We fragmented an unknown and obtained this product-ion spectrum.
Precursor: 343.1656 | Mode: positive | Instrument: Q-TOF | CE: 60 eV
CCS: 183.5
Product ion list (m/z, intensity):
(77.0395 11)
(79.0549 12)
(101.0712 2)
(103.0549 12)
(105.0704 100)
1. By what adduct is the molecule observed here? [M+H]+
2. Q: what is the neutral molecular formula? C19H22N2O4
3. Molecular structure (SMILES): Cc1ccccc1CN(C)C(=O)NCCOc1ccc2c(c1)OCO2
